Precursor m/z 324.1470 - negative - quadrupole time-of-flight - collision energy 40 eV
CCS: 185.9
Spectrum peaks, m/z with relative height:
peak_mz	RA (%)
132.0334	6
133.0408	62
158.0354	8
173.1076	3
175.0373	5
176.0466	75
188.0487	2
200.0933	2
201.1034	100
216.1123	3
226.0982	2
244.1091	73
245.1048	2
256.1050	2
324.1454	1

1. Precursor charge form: [M-H]-
2. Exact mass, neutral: 325.1539
3. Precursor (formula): C17H18N5O2-
4. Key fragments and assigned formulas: 244.1091 C13H14N3O2-; 201.1034 C12H13N2O-; 176.0466 C8H6N3O2-
5. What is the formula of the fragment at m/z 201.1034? C12H13N2O-
6. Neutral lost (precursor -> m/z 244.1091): C4H4N2
7. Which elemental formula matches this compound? C17H19N5O2
8. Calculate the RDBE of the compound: 11
9. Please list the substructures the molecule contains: amide, benzene ring, imidazole, pyrazole
10. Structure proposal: O=C(NCc1cc[nH]n1)c1ccc2c(c1)[nH]c(=O)n2C1CCCC1
